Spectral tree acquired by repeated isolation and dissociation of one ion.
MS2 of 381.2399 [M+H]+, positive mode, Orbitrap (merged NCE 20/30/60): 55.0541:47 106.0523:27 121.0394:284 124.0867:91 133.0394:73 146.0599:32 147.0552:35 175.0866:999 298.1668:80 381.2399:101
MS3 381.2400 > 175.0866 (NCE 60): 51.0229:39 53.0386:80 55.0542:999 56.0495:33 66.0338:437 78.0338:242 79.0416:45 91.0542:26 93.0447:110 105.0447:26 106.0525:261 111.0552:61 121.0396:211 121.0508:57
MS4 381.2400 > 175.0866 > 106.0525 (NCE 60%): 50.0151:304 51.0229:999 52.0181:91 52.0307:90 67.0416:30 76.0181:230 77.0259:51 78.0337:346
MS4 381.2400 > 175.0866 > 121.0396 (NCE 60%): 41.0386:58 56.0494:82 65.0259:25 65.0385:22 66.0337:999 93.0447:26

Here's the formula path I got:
C21H29N6O+ -(C11H18N4)-> C10H11N2O+ -(C4H5O)-> C6H6N2+
C21H29N6O+ -(C11H18N4)-> C10H11N2O+ -(C4H6)-> C6H5N2O+
Which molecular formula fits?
C21H28N6O
Connectivity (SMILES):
O=C(c1ccc(NCC2CC2)nc1)N1CCCCC1c1nnc2n1CCCC2
